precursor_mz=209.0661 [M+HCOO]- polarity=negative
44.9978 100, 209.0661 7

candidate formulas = C6H12O5 (-3.5 ppm), C7H13FOS (+4.8 ppm)
formula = C6H12O5
precursor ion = C7H13O7-
rdbe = 1
smiles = OC1CC(O)C(O)C(O)C1O
name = Desoxy-inosit
reported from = Viscum coloratum, Viscum articulatum, Manilkara hexandra, Huberantha cerasoides and others
instrument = Orbitrap ID-X
collision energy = stepped or merged NCE 15/20/60
